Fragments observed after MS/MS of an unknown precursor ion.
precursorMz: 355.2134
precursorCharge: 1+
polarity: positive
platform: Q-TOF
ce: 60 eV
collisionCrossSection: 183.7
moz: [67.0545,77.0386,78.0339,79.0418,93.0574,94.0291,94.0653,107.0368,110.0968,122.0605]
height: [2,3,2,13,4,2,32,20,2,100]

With [M+H]+ as the ion type, we get M = 355.2134 - 1.0073 = 354.2061.
Within 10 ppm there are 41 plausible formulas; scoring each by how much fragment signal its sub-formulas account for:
C13H26N10S -0.4 ppm, 100%
C20H26N4O2 +1.5 ppm, 100%
C15H27ClN8 +4.0 ppm, 100%
C18H25F3N4 +8.4 ppm, 100%
C16H22N10 +9.1 ppm, 100%
While C20H26N4O2 and C16H22N10 explain an equal share of the peaks, the assignment goes to C20H26N4O2 (+1.5 ppm, RDBE 10).
Main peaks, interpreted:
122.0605 C7H8NO+, loss of C13H19N3O
94.0653 C6H8N+, loss of C14H19N3O2
93.0574 C6H7N+, loss of C14H20N3O2
79.0418 C5H5N+, loss of C15H22N3O2
77.0386 C6H5+, loss of C14H22N4O2
Structural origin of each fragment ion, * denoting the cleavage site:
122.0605 *C(=O)c1cc[nH]c1CC
94.0653 *c1cc[nH]c1CC
93.0574 *c1cc[nH]c1CC
79.0418 *Cc1[nH]ccc1*
With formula C20H26N4O2, the structure that explains the spectrum is CCc1[nH]ccc1C(=O)N1CC2CCCC2(c2nc(CC3CC3)no2)C1.
